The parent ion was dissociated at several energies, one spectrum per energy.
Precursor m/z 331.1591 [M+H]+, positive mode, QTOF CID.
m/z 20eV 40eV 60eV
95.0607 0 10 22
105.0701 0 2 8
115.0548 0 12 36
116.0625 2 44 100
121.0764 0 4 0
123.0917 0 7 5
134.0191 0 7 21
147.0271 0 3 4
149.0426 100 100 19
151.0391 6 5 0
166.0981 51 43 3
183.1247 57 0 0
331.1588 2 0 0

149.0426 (C9H9S+) dominates at low energy and 116.0625 (C9H8+) at high energy.
{"fragments": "183.1247 C8H15N4O+; 166.0981 C8H12N3O+; 149.0426 C9H9S+; 134.0191 C8H6S+; 116.0625 C9H8+; 115.0548 C9H7+; 95.0607 C5H7N2+", "formula": "C17H22N4OS", "smiles": "Cc1[nH]ncc1CCCNC(=O)NC1CCSc2ccccc21"}
